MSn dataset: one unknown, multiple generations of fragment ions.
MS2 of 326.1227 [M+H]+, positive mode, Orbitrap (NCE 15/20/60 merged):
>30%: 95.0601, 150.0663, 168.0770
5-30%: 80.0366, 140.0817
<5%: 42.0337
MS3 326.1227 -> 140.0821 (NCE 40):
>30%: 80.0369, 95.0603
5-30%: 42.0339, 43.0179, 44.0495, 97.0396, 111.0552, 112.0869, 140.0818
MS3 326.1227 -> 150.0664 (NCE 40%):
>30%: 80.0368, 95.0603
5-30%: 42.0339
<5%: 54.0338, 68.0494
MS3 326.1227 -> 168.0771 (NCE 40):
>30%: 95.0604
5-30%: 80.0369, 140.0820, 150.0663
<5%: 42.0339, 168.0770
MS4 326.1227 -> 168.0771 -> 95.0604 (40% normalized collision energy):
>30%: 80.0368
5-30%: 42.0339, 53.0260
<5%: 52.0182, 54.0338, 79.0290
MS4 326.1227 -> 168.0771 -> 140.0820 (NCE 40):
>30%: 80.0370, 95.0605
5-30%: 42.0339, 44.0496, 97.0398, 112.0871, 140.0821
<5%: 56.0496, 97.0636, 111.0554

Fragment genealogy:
C14H15F3N5O+ -(C7H7F3N2)-> C7H8N3O+
Molecular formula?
C14H14F3N5O
Deduced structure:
CN(C)c1cnc(C(=O)N(CC(F)(F)F)c2ccccn2)cn1
